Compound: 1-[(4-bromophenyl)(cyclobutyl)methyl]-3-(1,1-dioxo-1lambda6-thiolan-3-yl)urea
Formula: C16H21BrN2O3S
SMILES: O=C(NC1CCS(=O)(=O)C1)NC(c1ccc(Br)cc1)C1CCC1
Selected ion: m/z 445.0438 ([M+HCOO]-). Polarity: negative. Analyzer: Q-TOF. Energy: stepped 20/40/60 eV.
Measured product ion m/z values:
445.044 | 8 / 399.038 | 100 / 281.029 | 52 / 78.985 | 13 / 78.918 | 2
CCS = 211.0
